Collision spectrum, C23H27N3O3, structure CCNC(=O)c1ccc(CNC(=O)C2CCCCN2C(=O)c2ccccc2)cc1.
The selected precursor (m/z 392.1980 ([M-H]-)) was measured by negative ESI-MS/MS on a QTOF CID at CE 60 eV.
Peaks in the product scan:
77.041   273 (C6H5-)
92.051   625 (C6H6N-)
107.062   91 (C6H7N2-)
110.061   345 (C6H8NO-)
117.046   89 (C7H5N2-)
119.060   140 (C7H7N2-)
120.046   234 (C7H6NO-)
144.048   97
146.024   107
148.077   91 (C9H10NO-)
153.067   1000 (C7H9N2O2-)
153.073   217
157.051   103
158.062   671 (C10H8NO-)
158.067   127
158.073   165
184.066   264 (C11H8N2O-)
184.074   95
186.090   108
213.101   186
CCS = 196.0
